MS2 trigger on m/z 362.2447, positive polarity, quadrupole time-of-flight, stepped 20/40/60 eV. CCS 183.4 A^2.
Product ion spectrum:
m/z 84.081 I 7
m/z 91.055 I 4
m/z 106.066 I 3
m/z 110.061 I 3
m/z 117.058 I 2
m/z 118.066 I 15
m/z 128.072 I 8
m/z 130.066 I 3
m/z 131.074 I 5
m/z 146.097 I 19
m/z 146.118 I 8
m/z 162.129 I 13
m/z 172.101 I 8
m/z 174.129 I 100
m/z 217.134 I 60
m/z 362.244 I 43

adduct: [M+H]+
precursor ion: C20H32N3O3+
fragments: 217.134 C13H17N2O+; 174.129 C12H16N+; 146.097 C10H12N+
formula: C20H31N3O3
smiles: O=C(NCc1ccccc1N1CCCCC1)N1CCCC(OCCO)C1
